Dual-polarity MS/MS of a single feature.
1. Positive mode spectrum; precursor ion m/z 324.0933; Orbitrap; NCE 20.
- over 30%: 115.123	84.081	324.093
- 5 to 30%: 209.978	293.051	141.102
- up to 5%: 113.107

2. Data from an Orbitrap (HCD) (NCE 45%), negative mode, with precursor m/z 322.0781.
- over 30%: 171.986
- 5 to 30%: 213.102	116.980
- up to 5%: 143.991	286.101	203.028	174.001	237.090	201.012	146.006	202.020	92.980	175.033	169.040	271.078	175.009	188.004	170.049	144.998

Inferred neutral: 323.0860 from 324.0933 as [M+H]+; 323.0854 from 322.0781 as [M-H]-
{"formula": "C15H18ClN3OS", "fragments": "from the [M+H]+ precursor, 293.051 C14H14ClN2OS+; 209.978 C9H5ClNOS+; 141.102 C7H13N2O+; 115.123 C6H15N2+; 84.081 C5H10N+", "smiles": "CNC1CCCN(C(=O)c2c[nH]cc2-c2ccc(Cl)s2)C1"}
